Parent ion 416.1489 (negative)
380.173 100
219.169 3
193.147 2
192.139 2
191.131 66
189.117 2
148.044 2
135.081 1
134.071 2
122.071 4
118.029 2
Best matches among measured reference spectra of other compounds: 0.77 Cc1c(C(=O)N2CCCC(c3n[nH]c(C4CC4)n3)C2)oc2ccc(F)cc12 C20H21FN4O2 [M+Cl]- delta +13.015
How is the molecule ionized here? [M+Cl]-
Exact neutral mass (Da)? 381.1801
So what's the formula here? C20H23N5O3
Which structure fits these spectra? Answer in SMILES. O=C(CN1C(=O)COc2ccccc21)N1CCCC(c2n[nH]c(C3CC3)n2)C1
Instrument: Bruker timsTOF Pro 2
Collision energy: stepped 20/40/60 eV
Collision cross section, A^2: 203.9
